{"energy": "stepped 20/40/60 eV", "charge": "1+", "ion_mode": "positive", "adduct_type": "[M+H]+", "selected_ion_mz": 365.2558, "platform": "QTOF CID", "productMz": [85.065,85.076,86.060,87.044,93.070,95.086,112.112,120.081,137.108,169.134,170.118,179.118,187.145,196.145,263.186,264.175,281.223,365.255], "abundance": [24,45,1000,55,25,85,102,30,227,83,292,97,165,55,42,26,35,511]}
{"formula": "C19H32N4O3", "smiles": "Cc1nc(C2(NC(=O)CCCNC(=O)C(C)(C)C)CCCCCC2)no1"}
